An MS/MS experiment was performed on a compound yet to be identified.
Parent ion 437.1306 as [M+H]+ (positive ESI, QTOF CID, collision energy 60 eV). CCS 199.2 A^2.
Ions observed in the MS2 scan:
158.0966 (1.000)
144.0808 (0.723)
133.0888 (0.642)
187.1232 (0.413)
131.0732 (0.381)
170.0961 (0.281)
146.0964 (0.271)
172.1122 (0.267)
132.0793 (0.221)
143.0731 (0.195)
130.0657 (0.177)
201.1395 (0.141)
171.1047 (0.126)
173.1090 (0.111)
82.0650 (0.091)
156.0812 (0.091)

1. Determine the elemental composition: C21H25ClN2O4S
2. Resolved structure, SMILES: COc1cc(Cl)c(S(=O)(=O)N2c3ccc(C)cc3C3CN(C)CCC32)cc1OC
3. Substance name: (4aR,9bS)-5-(2-chloro-4,5-dimethoxybenzenesulfonyl)-2,8-dimethyl-1H,2H,3H,4H,4aH,5H,9bH-pyrido[4,3-b]indole
